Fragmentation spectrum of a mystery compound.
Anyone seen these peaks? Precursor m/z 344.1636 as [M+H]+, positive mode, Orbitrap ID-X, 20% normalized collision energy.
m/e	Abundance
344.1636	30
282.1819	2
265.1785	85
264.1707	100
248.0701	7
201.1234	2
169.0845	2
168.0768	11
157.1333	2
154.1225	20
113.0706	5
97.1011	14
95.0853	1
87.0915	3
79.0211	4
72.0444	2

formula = C15H25N3O4S
name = N-(cyclohexylmethyl)-5-(2-methanesulfonylpropan-2-yl)-N-methyl-1,3,4-oxadiazole-2-carboxamide
smiles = CN(CC1CCCCC1)C(=O)c1nnc(C(C)(C)S(C)(=O)=O)o1
